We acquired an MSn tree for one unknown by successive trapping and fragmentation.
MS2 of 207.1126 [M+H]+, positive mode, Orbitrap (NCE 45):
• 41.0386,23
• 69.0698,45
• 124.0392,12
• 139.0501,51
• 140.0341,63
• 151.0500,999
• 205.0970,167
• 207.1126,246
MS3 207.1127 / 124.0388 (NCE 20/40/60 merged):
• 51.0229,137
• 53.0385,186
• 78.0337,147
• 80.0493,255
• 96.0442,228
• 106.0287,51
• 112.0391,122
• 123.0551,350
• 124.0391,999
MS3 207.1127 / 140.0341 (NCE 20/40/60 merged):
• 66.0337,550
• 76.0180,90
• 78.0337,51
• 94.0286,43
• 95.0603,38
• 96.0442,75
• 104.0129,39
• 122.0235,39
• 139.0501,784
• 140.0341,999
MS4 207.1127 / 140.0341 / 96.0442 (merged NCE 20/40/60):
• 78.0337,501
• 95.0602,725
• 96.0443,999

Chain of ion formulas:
C11H15N2O2+, minus C5H9N gives C6H6NO2+
{"formula": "C11H14N2O2", "smiles": "CC1CCN(c2cc(C(=O)O)ccn2)C1"}
